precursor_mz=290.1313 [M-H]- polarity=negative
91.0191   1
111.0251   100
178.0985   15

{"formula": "C15H18FN3O2", "fragments": "178.0985 C9H12N3O-, 111.0251 C6H4FO-", "groups": "amide, benzene ring, pyrazole, aryl fluoride", "name": "3-ethyl-N-[2-(3-fluorophenoxy)propyl]-1H-pyrazole-5-carboxamide", "smiles": "CCc1cc(C(=O)NCC(C)Oc2cccc(F)c2)[nH]n1", "instrument": "Bruker timsTOF Pro 2", "collision_energy": "20 eV", "ccs": "176.0"}
